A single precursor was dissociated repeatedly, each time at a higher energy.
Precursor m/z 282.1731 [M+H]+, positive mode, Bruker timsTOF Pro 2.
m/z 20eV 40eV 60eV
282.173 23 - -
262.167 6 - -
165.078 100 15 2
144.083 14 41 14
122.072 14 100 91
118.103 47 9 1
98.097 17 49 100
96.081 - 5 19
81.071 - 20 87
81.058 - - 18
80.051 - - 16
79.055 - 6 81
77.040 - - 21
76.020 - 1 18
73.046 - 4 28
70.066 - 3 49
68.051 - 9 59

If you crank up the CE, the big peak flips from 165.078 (C7H9N4O+) to 98.097 (C6H12N+).
Formula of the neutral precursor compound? C13H20FN5O. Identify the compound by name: N-[(3-cyclopropyl-1H-1,2,4-triazol-5-yl)methyl]-3-fluoro-3-methylpiperidine-1-carboxamide. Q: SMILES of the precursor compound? CC1(F)CCCN(C(=O)NCc2nc(C3CC3)n[nH]2)C1.
